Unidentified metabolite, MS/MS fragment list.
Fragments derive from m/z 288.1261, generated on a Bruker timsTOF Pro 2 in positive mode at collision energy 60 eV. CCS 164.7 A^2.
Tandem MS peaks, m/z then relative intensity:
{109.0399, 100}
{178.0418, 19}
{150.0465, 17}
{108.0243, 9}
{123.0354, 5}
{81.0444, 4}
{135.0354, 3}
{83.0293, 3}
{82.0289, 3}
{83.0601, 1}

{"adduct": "[M+H]+", "formula": "C14H14FN5O", "smiles": "CCn1c(NC(=O)c2ccnn2C)nc2cc(F)ccc21", "name": "N-(1-ethyl-5-fluoro-1H-1,3-benzodiazol-2-yl)-1-methyl-1H-pyrazole-5-carboxamide"}
